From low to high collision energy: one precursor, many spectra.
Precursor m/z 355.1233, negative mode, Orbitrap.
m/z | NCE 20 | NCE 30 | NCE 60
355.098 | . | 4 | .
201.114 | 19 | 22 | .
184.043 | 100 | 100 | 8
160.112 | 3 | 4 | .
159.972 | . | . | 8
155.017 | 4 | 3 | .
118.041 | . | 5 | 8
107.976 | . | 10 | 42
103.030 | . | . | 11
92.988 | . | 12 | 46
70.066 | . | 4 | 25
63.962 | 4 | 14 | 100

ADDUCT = [M-H]-
FORMULA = C18H20N4O2S
SMILES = CN(C1CCN(c2ccc(C#N)nc2)C1)S(=O)(=O)Cc1ccccc1
NAME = N-[1-(6-cyanopyridin-3-yl)pyrrolidin-3-yl]-N-methyl-1-phenylmethanesulfonamide
